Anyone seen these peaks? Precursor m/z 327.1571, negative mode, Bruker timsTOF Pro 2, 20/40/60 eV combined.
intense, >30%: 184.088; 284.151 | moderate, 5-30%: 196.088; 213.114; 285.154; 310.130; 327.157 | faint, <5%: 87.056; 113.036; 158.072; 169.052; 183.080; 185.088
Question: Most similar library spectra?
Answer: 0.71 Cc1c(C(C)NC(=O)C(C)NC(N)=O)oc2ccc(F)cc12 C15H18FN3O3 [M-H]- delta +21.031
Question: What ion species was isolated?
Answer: [M-H]-
Question: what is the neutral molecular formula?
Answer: C16H20N6O2
Question: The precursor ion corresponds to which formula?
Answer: C16H19N6O2-
Question: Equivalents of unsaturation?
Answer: 10
Question: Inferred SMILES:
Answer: CC(NC(N)=O)C(=O)N1CCCC1c1nc(-c2ccccc2)n[nH]1
